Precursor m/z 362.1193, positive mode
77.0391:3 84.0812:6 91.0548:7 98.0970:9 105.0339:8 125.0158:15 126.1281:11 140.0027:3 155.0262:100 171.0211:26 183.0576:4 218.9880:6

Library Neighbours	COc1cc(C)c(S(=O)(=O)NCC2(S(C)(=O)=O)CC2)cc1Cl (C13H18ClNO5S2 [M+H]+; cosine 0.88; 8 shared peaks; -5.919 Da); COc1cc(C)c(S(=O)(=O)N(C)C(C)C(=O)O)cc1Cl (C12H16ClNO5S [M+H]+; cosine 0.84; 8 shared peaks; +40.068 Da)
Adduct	[M+H]+
Formula	C16H24ClNO4S
Rdbe	5
Smiles	COc1cc(C)c(S(=O)(=O)N2CCC(C)CC2C(C)O)cc1Cl
Instrument	Bruker timsTOF Pro 2
Collision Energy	40 eV
Ccs	179.9
